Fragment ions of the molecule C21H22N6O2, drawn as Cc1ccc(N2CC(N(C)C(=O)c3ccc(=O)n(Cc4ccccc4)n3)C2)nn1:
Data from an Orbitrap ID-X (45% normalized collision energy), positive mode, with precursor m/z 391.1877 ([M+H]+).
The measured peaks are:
- Strong (>30%): 148.0866
- Medium (5-30%): 91.0539, 122.0709
- Weak (<5%): 121.0757, 231.0765, 391.1880
